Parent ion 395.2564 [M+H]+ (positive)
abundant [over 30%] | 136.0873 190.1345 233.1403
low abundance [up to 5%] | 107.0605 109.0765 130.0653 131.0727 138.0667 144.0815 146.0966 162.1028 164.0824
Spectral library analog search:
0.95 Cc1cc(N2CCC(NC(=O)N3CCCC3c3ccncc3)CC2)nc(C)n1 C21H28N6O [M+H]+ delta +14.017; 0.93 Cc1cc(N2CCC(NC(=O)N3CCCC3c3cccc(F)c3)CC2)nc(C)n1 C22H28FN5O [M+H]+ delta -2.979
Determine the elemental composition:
C22H30N6O
Which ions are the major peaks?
233.1403 C12H17N4O+, 190.1345 C11H16N3+, 136.0873 C7H10N3+
Write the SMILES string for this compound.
C1CN(c2cc(C)nc(C)n2)CCC1NC(=O)N1CCC(c2ccncc2)CC1
What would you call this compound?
N-[1-(2,6-dimethylpyrimidin-4-yl)piperidin-4-yl]-4-(pyridin-4-yl)piperidine-1-carboxamide
Which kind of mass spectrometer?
Bruker timsTOF Pro 2
Energy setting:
60 eV
Collision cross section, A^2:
212.3
